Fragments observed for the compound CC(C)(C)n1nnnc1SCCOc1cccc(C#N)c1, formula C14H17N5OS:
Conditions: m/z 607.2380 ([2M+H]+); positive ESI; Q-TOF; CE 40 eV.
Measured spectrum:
+++ > 30 %: 248.0607 [C10H10N5OS+]
++ 5–30 %: 304.1224 [C14H18N5OS+] 205.0436 129.0232 [C3H5N4S+]
Collision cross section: 236.8
